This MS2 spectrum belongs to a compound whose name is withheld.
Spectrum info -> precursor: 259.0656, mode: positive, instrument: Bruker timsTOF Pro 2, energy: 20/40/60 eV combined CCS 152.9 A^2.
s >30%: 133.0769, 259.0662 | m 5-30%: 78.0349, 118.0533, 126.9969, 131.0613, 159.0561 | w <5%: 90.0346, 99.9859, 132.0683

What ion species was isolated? [M+H]+. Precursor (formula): C12H11N4OS+. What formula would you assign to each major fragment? 159.0561 C9H7N2O+, 133.0769 C8H9N2+, 132.0683 C8H8N2+, 131.0613 C8H7N2+, 126.9969 C4H3N2OS+, 118.0533 C7H6N2+. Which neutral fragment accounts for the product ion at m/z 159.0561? C3H4N2S. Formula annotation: C12H10N4OS. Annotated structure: Cc1nc2ccccn2c1C(=O)Nc1nccs1.
